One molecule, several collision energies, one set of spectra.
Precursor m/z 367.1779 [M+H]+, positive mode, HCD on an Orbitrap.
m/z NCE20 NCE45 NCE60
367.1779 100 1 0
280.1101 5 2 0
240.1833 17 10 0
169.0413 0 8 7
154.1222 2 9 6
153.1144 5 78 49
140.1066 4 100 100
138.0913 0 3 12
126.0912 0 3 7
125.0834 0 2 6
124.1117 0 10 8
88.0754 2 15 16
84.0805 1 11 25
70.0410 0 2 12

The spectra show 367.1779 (C19H28ClN2O3+) as the strongest signal at low energy, with 140.1066 (C8H14NO+) taking its place at high energy.
1. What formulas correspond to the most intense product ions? 240.1833 C13H24N2O2+; 153.1144 C9H15NO+; 140.1066 C8H14NO+; 138.0913 C8H12NO+; 88.0754 C4H10NO+; 84.0805 C5H10N+; 70.0410 C4H6O+
2. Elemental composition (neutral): C19H27ClN2O3
3. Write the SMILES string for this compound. CC(C)(Oc1ccc(Cl)cc1)C(=O)NCC1(N2CCOCC2)CCC1
